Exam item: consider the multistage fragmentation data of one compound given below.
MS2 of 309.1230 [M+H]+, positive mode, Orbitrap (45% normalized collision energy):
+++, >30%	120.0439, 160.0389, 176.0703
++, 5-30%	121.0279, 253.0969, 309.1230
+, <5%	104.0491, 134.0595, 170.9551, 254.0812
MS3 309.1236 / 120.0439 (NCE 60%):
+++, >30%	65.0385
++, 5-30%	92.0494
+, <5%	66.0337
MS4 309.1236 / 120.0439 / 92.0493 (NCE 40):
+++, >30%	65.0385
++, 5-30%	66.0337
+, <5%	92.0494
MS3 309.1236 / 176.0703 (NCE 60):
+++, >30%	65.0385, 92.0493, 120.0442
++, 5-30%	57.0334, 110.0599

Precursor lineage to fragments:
C18H17N2O3+, minus C11H11NO2 gives C7H6NO+, minus CO gives C6H6N+
1. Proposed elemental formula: C18H16N2O3
2. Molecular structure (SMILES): c1(NC(=O)CC)ccc(-c2nc3c(C)cccc3c(=O)o2)cc1
